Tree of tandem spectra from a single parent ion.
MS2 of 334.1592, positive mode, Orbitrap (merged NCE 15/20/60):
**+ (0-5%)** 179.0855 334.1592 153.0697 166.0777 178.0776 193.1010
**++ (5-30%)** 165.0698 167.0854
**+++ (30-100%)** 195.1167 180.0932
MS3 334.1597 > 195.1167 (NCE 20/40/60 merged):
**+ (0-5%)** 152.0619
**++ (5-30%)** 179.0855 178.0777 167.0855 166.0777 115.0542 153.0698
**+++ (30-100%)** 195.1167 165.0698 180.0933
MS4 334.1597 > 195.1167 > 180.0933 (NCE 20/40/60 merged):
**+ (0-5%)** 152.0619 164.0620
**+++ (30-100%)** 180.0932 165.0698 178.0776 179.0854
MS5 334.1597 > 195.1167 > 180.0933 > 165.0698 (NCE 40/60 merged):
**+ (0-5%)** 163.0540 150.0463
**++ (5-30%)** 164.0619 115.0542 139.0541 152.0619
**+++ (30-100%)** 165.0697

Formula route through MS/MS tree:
C22H21FNO+ -(C7H6FNO)-> C15H15+ -(CH3)-> C14H12+ -(CH3)-> C13H9+
Which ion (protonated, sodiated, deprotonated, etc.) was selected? [M+H]+
What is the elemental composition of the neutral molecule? C22H20FNO
Give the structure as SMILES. Cc1ccc(C)c(C(NC(=O)c2ccc(F)cc2)c2ccccc2)c1
